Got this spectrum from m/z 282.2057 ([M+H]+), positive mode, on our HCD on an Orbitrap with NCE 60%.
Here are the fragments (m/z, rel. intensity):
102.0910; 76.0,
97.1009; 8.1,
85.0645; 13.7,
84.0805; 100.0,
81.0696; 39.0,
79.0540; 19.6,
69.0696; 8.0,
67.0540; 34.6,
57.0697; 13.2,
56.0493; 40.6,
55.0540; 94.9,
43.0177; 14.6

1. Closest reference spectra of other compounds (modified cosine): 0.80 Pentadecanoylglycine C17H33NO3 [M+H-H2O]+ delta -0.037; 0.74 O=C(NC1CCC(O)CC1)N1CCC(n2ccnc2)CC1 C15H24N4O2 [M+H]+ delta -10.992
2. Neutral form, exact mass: 281.1991
3. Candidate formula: C16H27NO3
4. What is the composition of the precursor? C16H28NO3+
5. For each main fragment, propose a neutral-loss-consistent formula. 102.0910 C5H12NO+, 84.0805 C5H10N+, 81.0696 C6H9+, 79.0540 C6H7+, 67.0540 C5H7+, 56.0493 C3H6N+, 55.0540 C4H7+, 43.0177 C2H3O+
6. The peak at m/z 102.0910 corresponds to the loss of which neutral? C11H16O2
7. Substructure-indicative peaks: 57.0697 = butyl cation
8. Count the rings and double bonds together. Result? 4
9. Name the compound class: N-acylpyrrolidines
10. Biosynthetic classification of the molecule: Alkaloids > Ornithine alkaloids > Pyrrolidine alkaloids
11. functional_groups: amide; ketone; alcohol; pyrrolidine
12. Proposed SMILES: OCC1CCCN1C(=O)C(C)C(=O)CCCCC=CC
13. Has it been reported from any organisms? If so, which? Penicillium citrinum
